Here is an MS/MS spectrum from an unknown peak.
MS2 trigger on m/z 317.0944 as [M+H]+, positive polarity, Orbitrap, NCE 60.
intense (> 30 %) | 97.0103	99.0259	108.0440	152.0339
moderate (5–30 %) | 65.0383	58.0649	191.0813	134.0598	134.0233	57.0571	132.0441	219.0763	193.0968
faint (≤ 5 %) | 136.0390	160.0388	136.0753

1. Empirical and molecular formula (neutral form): C16H16N2O3S
2. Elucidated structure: CN1CCOc2ccc(NC(=O)Cc3cccs3)cc2C1=O
